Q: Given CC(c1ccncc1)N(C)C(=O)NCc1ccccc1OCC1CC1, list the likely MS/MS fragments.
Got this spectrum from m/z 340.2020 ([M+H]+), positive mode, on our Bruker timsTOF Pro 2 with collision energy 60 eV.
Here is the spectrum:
strong (>30%): 135.092 [C8H11N2+] 80.050 [C5H6N+] 91.054 [C7H7+]
medium (5-30%): 94.065 [C6H8N+] 106.066 [C7H8N+] 121.076 [C7H9N2+] 107.049 [C7H7O+] 105.070 [C8H9+] 77.039 [C6H5+] 123.068 [C7H9NO+] 79.054 [C6H7+] 122.060 [C7H8NO+]
